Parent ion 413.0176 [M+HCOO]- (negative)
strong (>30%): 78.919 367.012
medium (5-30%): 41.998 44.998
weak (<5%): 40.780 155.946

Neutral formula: C15H17BrN2O2S
The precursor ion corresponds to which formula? C16H18BrN2O4S-
What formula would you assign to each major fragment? 367.012 C15H16BrN2O2S-, 78.919 Br-, 41.998 CNO-
What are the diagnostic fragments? 78.919 = bromide; 41.998 = cyanate
How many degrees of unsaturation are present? 8
Q: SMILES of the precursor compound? O=C(NCCC(CCO)c1cccs1)c1cncc(Br)c1
Which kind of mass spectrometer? Orbitrap ID-X
Which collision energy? stepped or merged NCE 15/20/60
